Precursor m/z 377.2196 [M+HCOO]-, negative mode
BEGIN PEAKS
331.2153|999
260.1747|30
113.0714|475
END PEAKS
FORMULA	C18H28N4O2
FRAGMENTS	331.2153 C18H27N4O2-; 113.0714 C5H9N2O-
RDBE	7
NAME	N-({4-[(diethylamino)methyl]phenyl}methyl)-5-oxo-1,4-diazepane-1-carboxamide
SMILES	CCN(CC)Cc1ccc(CNC(=O)N2CCNC(=O)CC2)cc1
INSTRUMENT	Bruker timsTOF Pro 2
COLLISION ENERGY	stepped 20/40/60 eV
CCS	199.9
